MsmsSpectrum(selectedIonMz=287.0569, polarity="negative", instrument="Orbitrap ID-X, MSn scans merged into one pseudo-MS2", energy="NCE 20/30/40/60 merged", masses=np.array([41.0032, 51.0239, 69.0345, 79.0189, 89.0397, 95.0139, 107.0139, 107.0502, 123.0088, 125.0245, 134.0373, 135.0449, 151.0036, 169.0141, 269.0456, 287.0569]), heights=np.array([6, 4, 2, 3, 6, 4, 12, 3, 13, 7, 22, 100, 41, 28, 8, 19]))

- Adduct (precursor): [M-H]-
- Mass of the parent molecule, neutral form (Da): 288.0634
- Parent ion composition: C15H11O6-
- Top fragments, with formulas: 151.0036 C7H3O4-; 135.0449 C8H7O2-; 134.0373 C8H6O2-; 123.0088 C6H3O3-; 107.0139 C6H3O2-
- Which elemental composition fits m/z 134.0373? C8H6O2-
- Which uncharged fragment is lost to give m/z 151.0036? C8H8O2
- From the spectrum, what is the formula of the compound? C15H12O6
- Compute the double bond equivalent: 10
- State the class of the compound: Phenylpropanoids and polyketides > Linear 1,3-diarylpropanoids > Chalcones and dihydrochalcones
- Identify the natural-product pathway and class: Shikimates and Phenylpropanoids / Flavonoids / Chalcones
- What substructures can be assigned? ketone; phenol; benzene ring
- Structure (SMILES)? O=C(C=Cc1ccc(O)c(O)c1)c1ccc(O)c(O)c1O
- Best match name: Okanin
